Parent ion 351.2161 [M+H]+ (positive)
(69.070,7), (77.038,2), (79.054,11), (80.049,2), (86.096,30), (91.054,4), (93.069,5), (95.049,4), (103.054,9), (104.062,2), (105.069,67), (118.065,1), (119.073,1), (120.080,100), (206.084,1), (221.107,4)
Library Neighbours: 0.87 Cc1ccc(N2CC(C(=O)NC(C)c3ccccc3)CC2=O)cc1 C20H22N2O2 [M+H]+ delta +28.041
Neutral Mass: 350.2107
Formula: C21H26N4O
Fragments: 221.107 C15H13N2+, 120.080 C8H10N+, 105.069 C8H9+, 103.054 C8H7+, 93.069 C7H9+, 86.096 C5H12N+, 79.054 C6H7+, 69.070 C5H9+
Smiles: CC(C)(C)C(N)C(=O)NCc1cccc(Cn2cnc3ccccc32)c1
Instrument: Orbitrap ID-X
Collision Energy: NCE 60
